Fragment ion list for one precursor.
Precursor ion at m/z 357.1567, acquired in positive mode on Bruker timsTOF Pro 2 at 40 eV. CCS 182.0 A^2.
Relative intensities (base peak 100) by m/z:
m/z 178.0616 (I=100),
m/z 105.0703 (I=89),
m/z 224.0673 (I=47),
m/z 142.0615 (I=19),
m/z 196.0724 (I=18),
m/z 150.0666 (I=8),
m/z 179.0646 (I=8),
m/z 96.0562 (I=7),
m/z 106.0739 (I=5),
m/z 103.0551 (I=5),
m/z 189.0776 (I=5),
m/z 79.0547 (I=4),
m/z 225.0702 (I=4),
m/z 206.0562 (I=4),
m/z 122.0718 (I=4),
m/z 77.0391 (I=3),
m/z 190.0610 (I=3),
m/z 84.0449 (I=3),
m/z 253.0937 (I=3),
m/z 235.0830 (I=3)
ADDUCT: [M+H]+
FORMULA: C18H20N4O4
GROUPS: carboxylic acid; amide; lactam; benzene ring; pyrazole
SMILES: CC(c1ccccc1)N1CC(C(=O)Nc2ccn(CC(=O)O)n2)CC1=O
